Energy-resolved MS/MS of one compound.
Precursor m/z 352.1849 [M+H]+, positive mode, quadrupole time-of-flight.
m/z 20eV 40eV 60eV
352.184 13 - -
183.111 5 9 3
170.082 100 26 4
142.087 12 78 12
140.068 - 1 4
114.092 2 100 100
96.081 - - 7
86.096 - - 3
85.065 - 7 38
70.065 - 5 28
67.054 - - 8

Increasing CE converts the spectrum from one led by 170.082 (C8H12NO3+) to one led by 114.092 (C6H12NO+).
{"fragments": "170.082 C8H12NO3+; 142.087 C7H12NO2+; 114.092 C6H12NO+; 85.065 C5H9O+; 70.065 C4H8N+", "formula": "C15H24F3N3O3", "name": "3-hydroxy-1-{2-oxo-2-[4-(2,2,2-trifluoroethyl)-1,4-diazepan-1-yl]ethyl}azepan-2-one", "smiles": "O=C(CN1CCCCC(O)C1=O)N1CCCN(CC(F)(F)F)CC1"}
